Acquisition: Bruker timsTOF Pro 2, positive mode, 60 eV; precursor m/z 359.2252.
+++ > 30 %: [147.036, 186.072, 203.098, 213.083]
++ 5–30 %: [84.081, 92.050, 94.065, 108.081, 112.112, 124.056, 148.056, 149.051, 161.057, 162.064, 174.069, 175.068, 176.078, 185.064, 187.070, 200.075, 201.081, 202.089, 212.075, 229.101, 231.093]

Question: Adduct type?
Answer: [M+H]+
Question: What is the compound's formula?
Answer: C20H27FN4O
Question: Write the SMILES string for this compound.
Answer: C1CCCN1CCCNC(=O)C1CCN(c2ccc(F)cc2C#N)CC1
Question: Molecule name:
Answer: 1-(2-cyano-4-fluorophenyl)-N-[3-(pyrrolidin-1-yl)propyl]piperidine-4-carboxamide
